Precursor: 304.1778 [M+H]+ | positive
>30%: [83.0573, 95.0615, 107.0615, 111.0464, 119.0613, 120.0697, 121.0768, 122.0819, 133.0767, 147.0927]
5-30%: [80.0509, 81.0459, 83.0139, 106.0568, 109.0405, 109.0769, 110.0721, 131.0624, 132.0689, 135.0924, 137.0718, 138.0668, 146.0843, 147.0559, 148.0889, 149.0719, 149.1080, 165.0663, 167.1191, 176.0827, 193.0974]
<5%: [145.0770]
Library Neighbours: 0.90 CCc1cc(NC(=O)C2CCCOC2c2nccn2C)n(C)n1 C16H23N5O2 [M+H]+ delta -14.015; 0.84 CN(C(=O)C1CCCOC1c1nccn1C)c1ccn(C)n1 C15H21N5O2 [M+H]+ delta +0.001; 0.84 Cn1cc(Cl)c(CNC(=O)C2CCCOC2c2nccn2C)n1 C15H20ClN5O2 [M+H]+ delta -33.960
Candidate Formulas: C12H22FN5O3 (-0.5 ppm), C7H23ClFN9O (+2.3 ppm), C15H21N5O2 (+3.3 ppm), C15H29NOS2 (+4.8 ppm), C10H19F2N9 (-8.7 ppm); 16 CHNOPSFCl formulas within 10 ppm
Formula: C15H21N5O2
Smiles: Cc1cc(NC(=O)C2CCCOC2c2nccn2C)nn1C
Instrument: Bruker timsTOF Pro 2
Collision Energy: 60 eV
Ccs: 168.5
